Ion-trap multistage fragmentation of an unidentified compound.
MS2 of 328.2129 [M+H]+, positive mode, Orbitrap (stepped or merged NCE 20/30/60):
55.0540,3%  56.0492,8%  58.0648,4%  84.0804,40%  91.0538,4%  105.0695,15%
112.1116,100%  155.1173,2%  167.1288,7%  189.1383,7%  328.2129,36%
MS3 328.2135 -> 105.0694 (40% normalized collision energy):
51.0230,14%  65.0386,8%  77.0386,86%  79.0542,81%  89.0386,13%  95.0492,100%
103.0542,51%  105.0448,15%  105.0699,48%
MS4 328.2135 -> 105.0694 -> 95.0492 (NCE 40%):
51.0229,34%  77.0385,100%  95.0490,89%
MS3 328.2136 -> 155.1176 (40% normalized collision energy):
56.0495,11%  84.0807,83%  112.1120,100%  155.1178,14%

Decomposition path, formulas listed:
C18H26N5O+ -(C10H17N5O)-> C8H9+
C18H26N5O+ -(C10H11N3)-> C8H15N2O+
Formula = C18H25N5O
Smiles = CCN1CCCC(NC(=O)c2cn(CCc3ccccc3)nn2)C1
